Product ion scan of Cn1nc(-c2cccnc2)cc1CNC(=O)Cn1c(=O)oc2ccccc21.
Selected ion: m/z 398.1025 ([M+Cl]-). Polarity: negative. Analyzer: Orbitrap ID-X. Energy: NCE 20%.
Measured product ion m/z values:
(120.0450 5)
(148.0392 100)
(362.1240 100)
